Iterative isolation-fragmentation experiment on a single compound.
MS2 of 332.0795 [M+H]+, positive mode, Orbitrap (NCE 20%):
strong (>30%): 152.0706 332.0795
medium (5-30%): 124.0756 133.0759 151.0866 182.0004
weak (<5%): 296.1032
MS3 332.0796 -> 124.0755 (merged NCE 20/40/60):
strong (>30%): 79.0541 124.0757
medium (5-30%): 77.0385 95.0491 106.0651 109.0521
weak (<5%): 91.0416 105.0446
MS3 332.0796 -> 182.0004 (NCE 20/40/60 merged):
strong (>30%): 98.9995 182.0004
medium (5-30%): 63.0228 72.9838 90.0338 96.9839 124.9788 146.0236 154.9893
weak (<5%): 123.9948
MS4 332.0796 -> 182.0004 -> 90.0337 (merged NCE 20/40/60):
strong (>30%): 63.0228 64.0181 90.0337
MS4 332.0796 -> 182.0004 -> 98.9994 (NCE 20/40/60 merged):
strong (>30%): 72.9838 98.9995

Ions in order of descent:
C16H15ClN3O3+ -(C8H10N2O)-> C8H5ClNO2+ -(C2HClO2)-> C6H4N+
C16H15ClN3O3+ -(C8H10N2O)-> C8H5ClNO2+ -(C3HNO2)-> C5H4Cl+
FORMULA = C16H14ClN3O3
SMILES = CCc1ccc(C(=O)NN=Cc2cc3c(cc2Cl)OCO3)nc1
